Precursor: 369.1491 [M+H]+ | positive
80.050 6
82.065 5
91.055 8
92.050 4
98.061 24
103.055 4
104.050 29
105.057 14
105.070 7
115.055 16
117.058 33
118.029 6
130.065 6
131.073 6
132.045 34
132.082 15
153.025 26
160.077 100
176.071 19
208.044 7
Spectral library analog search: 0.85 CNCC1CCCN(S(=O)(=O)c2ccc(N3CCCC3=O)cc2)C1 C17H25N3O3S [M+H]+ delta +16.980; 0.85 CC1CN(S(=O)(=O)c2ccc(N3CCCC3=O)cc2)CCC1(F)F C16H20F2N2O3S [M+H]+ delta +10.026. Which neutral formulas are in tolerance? C17H24N2O5S (+3.3 ppm), C17H31Cl2O2P (-5.6 ppm), C10H18F6N6O2 (+6.2 ppm); 95 CHNOPSFCl formulas within 10 ppm. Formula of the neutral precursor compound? C17H24N2O5S. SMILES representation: COCC1CC(OC)CN1S(=O)(=O)c1ccc(N2CCCC2=O)cc1. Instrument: Bruker timsTOF Pro 2. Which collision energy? 60 eV. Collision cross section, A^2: 183.5.
